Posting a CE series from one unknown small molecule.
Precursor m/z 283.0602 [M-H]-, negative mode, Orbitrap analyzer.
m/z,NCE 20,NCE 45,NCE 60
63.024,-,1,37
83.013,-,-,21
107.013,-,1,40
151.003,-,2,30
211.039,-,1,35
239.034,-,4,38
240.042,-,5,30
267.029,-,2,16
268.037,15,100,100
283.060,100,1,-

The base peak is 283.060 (C16H11O5-) when the collision energy is low and 268.037 (C15H8O5-) when it is high.
fragments: 268.037 C15H8O5-, 267.029 C15H7O5-, 240.042 C14H8O4-, 239.034 C14H7O4-, 151.003 C7H3O4-, 63.024 C5H3-
formula: C16H12O5
np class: Shikimates and Phenylpropanoids / Flavonoids
name: acacetin
smiles: COc1ccc(-c2cc(=O)c3c(O)cc(O)cc3o2)cc1
reported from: Ginkgo biloba, Carthamus tinctorius, Volkameria inermis and others
